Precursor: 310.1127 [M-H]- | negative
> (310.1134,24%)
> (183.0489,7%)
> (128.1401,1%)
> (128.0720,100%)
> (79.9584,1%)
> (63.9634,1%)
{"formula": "C15H21NO4S", "precursor_ion": "C15H20NO4S-", "smiles": "CCc1ccc(CS(=O)(=O)N2C(C)CCC2C(=O)O)cc1", "instrument": "Bruker timsTOF Pro 2", "collision_energy": "20 eV", "ccs": "172.0"}
